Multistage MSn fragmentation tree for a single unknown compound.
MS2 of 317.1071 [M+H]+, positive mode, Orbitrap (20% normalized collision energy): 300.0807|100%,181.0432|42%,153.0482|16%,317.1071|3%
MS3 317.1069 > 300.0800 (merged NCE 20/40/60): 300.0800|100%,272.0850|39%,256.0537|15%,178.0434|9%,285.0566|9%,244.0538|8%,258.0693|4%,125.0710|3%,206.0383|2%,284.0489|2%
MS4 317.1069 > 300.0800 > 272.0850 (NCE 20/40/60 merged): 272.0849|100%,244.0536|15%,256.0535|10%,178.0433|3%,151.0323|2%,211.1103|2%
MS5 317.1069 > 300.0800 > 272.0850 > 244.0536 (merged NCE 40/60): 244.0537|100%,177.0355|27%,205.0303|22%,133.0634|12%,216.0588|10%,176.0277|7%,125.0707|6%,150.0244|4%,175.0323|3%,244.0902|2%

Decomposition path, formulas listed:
C15H17N4O2S+ -(H3N)-> C15H14N3O2S+ -(CO)-> C14H14N3OS+ -(C2H4)-> C12H10N3OS+
1. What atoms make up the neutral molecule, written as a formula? C15H16N4O2S
2. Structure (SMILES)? Cc1cc(C)nc(SCC(=O)Nc2oc(C)c(C)c2C#N)n1
